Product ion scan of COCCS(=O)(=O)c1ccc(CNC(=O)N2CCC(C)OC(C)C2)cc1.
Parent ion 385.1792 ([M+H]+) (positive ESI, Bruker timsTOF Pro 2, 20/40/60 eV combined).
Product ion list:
70.066,11% [C4H8N+]
72.081,3% [C4H10N+]
88.076,36% [C4H10NO+]
91.055,3% [C7H7+]
112.112,6% [C7H14N+]
114.055,11% [C5H8NO2+]
130.123,100% [C7H16NO+]
156.102,13% [C8H14NO2+]
385.180,6% [C18H29N2O5S+]
CCS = 197.8
